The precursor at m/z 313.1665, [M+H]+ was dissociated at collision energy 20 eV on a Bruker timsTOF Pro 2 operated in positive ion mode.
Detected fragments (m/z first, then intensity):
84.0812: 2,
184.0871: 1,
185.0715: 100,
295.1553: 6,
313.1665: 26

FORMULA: C17H20N4O2
SMILES: C1CCNC(=O)C(NC(=O)c2ccc(-n3ccc(C)n3)cc2)C1
